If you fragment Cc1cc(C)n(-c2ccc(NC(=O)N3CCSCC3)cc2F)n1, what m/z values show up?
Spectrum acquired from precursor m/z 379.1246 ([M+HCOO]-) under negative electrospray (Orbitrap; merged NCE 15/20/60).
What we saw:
ions = [(333.1190, 999), (273.1152, 43), (204.0940, 239), (189.0709, 30), (184.0879, 34), (143.0613, 31), (102.0378, 227)]
